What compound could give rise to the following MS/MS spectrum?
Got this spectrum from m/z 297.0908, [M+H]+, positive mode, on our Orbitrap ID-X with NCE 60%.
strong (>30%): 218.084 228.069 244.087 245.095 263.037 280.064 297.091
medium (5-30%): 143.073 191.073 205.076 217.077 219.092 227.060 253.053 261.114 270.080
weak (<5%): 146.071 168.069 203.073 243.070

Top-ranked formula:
C16H13ClN4
Groups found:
aniline nitrogen; benzene ring; pyridine; aryl chloride
Inferred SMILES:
c1(-c2ccc(N)nc2)cnc(N)c(-c2ccc(Cl)cc2)c1
